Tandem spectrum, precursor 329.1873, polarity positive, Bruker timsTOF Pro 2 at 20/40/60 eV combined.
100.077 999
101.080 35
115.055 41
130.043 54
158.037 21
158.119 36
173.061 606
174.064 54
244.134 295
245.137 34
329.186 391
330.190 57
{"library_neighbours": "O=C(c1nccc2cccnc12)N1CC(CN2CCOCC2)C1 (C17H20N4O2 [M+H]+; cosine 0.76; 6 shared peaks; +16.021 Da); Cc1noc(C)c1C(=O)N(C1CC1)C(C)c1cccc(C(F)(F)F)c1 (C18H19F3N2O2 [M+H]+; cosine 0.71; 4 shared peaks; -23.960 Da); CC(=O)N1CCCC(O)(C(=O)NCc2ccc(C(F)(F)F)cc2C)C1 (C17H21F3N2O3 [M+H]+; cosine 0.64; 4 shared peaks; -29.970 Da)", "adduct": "[M+H]+", "neutral_mass": "328.1787", "formula": "C19H24N2O3", "fragments": "244.134 C15H18NO2+, 173.061 C11H9O2+, 130.043 C9H6O+, 115.055 C9H7+, 100.077 C5H10NO+", "smiles": "CCc1ccc2occ(C(=O)N3CC(CN4CCOCC4)C3)c2c1"}
